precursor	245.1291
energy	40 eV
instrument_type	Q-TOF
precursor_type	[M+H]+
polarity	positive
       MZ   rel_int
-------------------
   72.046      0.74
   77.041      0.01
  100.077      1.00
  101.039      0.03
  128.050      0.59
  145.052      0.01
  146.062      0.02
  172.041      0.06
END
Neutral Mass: 244.1212
Precursor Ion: C14H17N2O2+
Fragments: 128.050 C9H6N+, 100.077 C5H10NO+, 72.046 C3H6NO+
Formula: C14H16N2O2
Rdbe: 8
Groups: carbamate, benzene ring, pyridine
Smiles: CCN(CC)C(=O)Oc1cccc2cccnc12
Name: quinolin-8-yl N,N-diethylcarbamate
